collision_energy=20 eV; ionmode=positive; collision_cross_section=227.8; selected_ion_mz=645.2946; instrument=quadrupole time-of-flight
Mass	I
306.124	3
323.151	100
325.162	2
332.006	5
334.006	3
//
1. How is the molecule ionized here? [2M+H]+
2. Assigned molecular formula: C18H18N4O2
3. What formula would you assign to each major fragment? 323.151 C18H19N4O2+
4. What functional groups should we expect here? amide, nitrile, urea, benzene ring
5. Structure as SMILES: N#Cc1ccc(CNC(=O)NCCc2cccc(C(N)=O)c2)cc1
